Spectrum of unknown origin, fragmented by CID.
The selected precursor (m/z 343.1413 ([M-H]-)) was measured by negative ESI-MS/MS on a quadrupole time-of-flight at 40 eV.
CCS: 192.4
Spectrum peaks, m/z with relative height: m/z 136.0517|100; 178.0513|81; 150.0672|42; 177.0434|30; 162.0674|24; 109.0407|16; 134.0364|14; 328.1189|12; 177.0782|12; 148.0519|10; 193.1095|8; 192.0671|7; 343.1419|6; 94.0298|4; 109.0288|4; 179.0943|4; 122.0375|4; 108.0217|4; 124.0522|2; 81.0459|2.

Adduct [M-H]- -> M = 343.1413 + 1.0073 = 344.1486 Da
Formula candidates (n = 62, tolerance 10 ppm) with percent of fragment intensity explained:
C17H20N4O4 +0.4 ppm, 100%
C10H20N10O2S -1.6 ppm, 100%
C12H21ClN8O2 +2.8 ppm, 100%
C14H21FN4O5 -3.0 ppm, 100%
C11H21N8O3P +3.4 ppm, 100%
Coverage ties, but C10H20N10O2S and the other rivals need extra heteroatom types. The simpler C17H20N4O4 is right (+0.4 ppm; RDBE 10).
Annotated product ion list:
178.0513 C9H8NO3-, loss of C8H11N3O
177.0434 C7H5N4O2-, loss of C10H14O2
162.0674 C8H8N3O-, loss of C9H11NO3
150.0672 C7H8N3O-, loss of C10H11NO3
136.0517 C6H6N3O-, loss of C11H13NO3
Putative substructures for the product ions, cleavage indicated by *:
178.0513 *N(*)C(=O)c1cccc(OC)c1OC
162.0674 *CCN(CC*)c1cc(O)ncn1
The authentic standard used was 6-[4-(2,3-dimethoxybenzoyl)piperazin-1-yl]pyrimidin-4-ol, C17H20N4O4, SMILES COc1cccc(C(=O)N2CCN(c3cc(O)ncn3)CC2)c1OC.
